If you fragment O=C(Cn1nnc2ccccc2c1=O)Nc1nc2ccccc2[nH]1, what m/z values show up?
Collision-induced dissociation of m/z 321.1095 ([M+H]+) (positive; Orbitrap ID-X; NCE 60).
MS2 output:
strong (>30%): 146.071 [C8H8N3+] 132.044
medium (5-30%): 119.060 [C7H7N2+] 105.033 95.049 104.049 118.052 [C7H6N2+] 160.050 [C8H6N3O+]
